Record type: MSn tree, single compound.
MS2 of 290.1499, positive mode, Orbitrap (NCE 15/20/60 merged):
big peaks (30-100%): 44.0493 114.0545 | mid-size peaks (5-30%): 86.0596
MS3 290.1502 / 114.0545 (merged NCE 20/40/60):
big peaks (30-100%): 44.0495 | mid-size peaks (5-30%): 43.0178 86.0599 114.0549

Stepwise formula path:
C15H20N3O3+, minus C10H12N2O gives C5H8NO2+
adduct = [M+H]+
formula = C15H19N3O3
smiles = CC(=O)N(C)CC(=O)N1c2ccccc2NC(=O)CC1C
